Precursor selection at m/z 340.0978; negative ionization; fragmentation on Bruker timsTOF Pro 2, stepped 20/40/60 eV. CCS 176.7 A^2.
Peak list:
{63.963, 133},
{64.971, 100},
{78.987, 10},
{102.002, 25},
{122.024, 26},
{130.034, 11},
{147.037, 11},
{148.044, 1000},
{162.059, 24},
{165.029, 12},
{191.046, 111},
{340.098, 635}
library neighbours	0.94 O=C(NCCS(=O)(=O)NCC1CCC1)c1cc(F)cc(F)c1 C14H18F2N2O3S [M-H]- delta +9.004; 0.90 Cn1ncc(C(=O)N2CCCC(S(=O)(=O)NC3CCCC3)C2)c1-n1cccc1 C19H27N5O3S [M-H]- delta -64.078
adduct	[M-H]-
candidate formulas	C14H19N3O5S (+1.6 ppm), C14H22ClF2NO2S (+6.7 ppm), C12H13F6N5 (-7.1 ppm), C14H16FN3O6 (+8.1 ppm); 75 CHNOPSFCl formulas within 10 ppm
formula	C14H19N3O5S
precursor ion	C14H18N3O5S-
fragments	191.046 C9H7N2O3-, 148.044 C5H10NO2S-, 64.971 HO2S-, 63.963 O2S-
smiles	[O-][N+](=O)c1ccc(C(=O)NCCS(=O)(=O)NCC2CCC2)cc1
name	N-{2-[(cyclobutylmethyl)sulfamoyl]ethyl}-4-nitrobenzamide
